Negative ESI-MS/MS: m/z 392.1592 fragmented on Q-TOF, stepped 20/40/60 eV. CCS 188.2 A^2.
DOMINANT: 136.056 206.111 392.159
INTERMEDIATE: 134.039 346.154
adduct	[M+HCOO]-
formula	C16H21F4N3O
neutral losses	CH2O2 (formic acid from the adduct) to 346.154
rdbe	6
groups	tertiary amine, urea, benzene ring, piperidine, aryl fluoride
smiles	O=C(NCCc1ccc(F)cc1F)NC1CCN(CC(F)F)CC1
